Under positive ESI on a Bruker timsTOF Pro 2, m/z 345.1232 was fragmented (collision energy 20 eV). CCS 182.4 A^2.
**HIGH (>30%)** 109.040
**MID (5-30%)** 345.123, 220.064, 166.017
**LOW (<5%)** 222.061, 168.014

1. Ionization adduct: [M+H]+
2. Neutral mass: 344.1152
3. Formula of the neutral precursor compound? C16H17ClN6O
4. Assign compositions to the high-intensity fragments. 220.064 C11H11ClN3+; 166.017 C7H5ClN3+; 109.040 C5H5N2O+
5. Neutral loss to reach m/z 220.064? C5H7N3O
6. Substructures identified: amide, nitrile, pyridine, piperidine, pyrazole, aryl chloride
7. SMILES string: Cn1cc(C(=O)NC2CCN(c3ncc(C#N)cc3Cl)CC2)cn1
8. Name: N-[1-(3-chloro-5-cyanopyridin-2-yl)piperidin-4-yl]-1-methyl-1H-pyrazole-4-carboxamide
